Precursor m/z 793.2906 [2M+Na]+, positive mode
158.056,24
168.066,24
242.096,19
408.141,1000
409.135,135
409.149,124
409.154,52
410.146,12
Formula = C21H23NO6
Precursor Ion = C42H46N2NaO12+
Fragments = 408.141 C21H23NNaO6+
Smiles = O=C(O)CC1CN(C(=O)c2ccccc2OCCOc2ccccc2)CCO1
Instrument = Bruker timsTOF Pro 2
Collision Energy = 60 eV
Ccs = 260.2
